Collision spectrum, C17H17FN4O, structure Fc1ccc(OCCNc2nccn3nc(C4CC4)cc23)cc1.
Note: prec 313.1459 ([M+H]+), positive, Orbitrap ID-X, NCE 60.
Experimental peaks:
m/z | intensidad (%)
:--- | :---
134.071 | 100
173.082 | 71
201.113 | 60
146.071 | 45
174.090 | 36
135.079 | 36
120.055 | 29
80.049 | 22
107.060 | 20
159.066 | 19
187.098 | 19
158.071 | 15
148.074 | 15
160.087 | 15
132.055 | 15
157.063 | 14
